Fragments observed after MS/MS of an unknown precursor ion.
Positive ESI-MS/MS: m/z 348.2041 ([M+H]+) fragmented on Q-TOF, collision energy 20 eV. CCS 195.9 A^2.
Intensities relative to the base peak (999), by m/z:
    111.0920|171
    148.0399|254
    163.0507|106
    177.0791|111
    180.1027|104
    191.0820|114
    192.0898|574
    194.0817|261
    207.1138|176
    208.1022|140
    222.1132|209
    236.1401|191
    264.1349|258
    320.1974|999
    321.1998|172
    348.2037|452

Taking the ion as [M+H]+, the neutral mass is 348.2041 - 1.0073 = 347.1968 Da.
Q: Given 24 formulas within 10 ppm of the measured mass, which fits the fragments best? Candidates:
C17H25N5O3 +3.1 ppm, 85%
C15H27F2N5S +3.7 ppm, 44%
C13H29F3N3O2P +5.4 ppm, 61%
C12H26ClN9O +5.6 ppm, 47%
Top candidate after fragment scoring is C17H25N5O3 at +3.1 ppm with RDBE 8.
Fragment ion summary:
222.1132 C12H16NO3+, loss of C5H10N4
194.0817 C10H12NO3+, loss of C7H14N4
180.1027 C10H14NO2+, loss of C7H12N4O
148.0399 C8H6NO2+, loss of C9H20N4O
Assign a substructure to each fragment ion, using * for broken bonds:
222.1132 *CC(=O)Nc1ccc(OCC)c(OCC)c1
180.1027 *Nc1ccc(OCC)c(OCC)c1
Structure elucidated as C(=O)(Cn1nnnc1C(C)(C)C)Nc1ccc(OCC)c(OCC)c1; its formula is C17H25N5O3.
